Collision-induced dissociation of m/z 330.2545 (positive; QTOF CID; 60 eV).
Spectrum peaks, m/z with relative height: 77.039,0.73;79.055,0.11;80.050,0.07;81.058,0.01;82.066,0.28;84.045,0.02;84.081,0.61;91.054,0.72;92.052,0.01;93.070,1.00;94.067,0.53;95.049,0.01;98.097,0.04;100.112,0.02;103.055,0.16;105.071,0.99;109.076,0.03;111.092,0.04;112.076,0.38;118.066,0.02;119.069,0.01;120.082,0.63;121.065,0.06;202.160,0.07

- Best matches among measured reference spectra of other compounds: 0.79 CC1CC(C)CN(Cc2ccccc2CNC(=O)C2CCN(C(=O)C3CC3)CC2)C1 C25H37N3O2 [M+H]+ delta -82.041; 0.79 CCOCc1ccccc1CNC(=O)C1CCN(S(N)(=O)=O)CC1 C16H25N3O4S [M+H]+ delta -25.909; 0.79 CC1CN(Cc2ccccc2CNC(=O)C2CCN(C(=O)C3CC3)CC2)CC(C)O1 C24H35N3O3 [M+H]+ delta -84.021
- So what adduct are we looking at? [M+H]+
- Calculate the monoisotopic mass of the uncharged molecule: 329.2467
- Which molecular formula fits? C20H31N3O
- Fragment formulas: 120.082 C8H10N+, 105.071 C8H9+, 93.070 C7H9+, 91.054 C7H7+, 77.039 C6H5+
- Anyone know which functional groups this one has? amide, secondary amine, tertiary amine, benzene ring, piperidine
- Give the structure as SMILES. CC1CCCN(Cc2ccccc2CNC(=O)C2CCNCC2)C1
- Which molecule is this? N-({2-[(3-methylpiperidin-1-yl)methyl]phenyl}methyl)piperidine-4-carboxamide
